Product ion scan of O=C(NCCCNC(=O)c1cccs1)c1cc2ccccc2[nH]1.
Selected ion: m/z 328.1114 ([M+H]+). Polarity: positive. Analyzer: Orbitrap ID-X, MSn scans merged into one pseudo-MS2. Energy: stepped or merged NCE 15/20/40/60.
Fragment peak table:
<mass_to_charge>82.9949 110.0058 110.9898 116.0493 140.0164 144.0443 167.0638 168.0478 185.0743 201.1023 211.0537 328.1116</mass_to_charge>
<rel_int>5 5 100 8 3 45 10 44 24 5 39 15</rel_int>
